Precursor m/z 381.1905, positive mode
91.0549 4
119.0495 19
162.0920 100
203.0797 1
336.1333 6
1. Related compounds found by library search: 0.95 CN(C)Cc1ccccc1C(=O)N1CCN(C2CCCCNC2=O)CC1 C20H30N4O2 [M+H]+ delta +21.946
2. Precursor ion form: [M+H]+
3. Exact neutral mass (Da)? 380.1824
4. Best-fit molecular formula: C19H23F3N4O
5. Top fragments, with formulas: 336.1333 C17H17F3N3O+; 162.0920 C10H12NO+; 119.0495 C8H7O+
6. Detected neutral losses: C2H7N (dimethylamine or ethylamine) to 336.1333
7. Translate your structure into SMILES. CN(C)Cc1ccccc1C(=O)N1CCCC(c2ncc(C(F)(F)F)[nH]2)C1
8. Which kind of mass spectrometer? Bruker timsTOF Pro 2
9. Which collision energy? 40 eV
10. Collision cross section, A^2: 178.6
